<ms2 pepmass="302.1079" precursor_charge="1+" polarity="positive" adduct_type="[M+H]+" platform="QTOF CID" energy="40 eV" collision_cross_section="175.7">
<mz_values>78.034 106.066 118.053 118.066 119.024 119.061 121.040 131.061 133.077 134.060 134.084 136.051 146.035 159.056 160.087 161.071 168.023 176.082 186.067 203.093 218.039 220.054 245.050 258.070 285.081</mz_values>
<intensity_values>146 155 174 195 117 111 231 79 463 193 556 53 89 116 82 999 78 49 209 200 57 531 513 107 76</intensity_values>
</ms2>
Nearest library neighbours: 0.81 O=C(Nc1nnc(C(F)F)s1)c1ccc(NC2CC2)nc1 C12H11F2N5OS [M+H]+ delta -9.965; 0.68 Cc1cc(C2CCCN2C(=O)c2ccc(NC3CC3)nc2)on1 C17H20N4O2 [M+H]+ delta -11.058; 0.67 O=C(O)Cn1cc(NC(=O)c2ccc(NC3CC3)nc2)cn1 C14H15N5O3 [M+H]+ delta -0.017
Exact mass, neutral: 301.0997
Formula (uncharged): C14H15N5OS
Assign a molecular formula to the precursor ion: C14H16N5OS+
Top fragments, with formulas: 245.050 C11H9N4OS+, 161.071 C9H9N2O+, 134.084 C8H10N2+
The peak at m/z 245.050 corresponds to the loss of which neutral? C3H7N
Structural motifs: amide; pyridine
Resolved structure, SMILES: O=C(Nc1nnc(C2CC2)s1)c1ccc(NC2CC2)nc1
